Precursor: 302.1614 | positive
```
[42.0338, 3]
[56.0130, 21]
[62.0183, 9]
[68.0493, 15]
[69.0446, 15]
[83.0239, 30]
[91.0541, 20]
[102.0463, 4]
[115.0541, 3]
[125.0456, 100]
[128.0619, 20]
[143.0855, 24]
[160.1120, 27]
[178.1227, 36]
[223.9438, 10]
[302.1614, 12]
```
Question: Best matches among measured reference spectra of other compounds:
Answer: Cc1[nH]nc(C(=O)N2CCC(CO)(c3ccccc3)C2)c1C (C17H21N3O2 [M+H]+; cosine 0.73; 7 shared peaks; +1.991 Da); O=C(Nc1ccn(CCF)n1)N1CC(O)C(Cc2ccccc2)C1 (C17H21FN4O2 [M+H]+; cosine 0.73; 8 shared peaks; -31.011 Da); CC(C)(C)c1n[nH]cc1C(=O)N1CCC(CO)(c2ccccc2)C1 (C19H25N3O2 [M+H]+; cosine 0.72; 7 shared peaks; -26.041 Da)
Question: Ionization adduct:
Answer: [M+H]+
Question: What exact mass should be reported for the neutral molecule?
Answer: 301.1539
Question: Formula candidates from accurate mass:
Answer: C7H21ClFN9O (-0.1 ppm), C15H19N5O2 (+0.8 ppm), C10H22F3N5S (-2.3 ppm); 10 CHNOPSFCl formulas within 5 ppm
Question: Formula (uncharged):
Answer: C15H19N5O2
Question: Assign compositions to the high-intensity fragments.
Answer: 178.1227 C11H16NO+; 160.1120 C11H14N+; 143.0855 C11H11+; 125.0456 C4H5N4O+; 83.0239 C3H3N2O+
Question: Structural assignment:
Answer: Cn1nncc1NC(=O)N1CC(O)C(Cc2ccccc2)C1
Question: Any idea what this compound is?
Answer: rac-(3R,4S)-3-benzyl-4-hydroxy-N-(1-methyl-1H-1,2,3-triazol-5-yl)pyrrolidine-1-carboxamide
Question: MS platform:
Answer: Orbitrap ID-X, MSn scans merged into one pseudo-MS2
Question: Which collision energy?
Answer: merged NCE 20/30/40/60
